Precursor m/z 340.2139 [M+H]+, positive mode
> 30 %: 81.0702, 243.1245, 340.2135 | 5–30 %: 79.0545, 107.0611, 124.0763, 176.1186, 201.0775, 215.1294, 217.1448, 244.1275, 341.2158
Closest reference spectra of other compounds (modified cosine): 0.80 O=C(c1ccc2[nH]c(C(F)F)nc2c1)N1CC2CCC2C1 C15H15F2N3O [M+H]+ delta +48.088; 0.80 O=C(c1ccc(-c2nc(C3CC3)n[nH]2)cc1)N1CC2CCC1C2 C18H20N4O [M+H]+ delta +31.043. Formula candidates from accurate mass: C19H25N5O (+2.1 ppm), C18H29NO5 (+6.0 ppm), C15H31ClFN3O2 (-6.7 ppm); 21 CHNOPSFCl formulas within 10 ppm. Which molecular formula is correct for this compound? C19H25N5O. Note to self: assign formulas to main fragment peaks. 243.1245 C13H15N4O+, 217.1448 C12H17N4+, 81.0702 C6H9+. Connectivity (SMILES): Cc1cc(C)nc(-n2cc(C(=O)N3CC4CCC3C4)c(C(C)C)n2)n1. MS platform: Bruker timsTOF Pro 2. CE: 40 eV. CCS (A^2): 186.3.
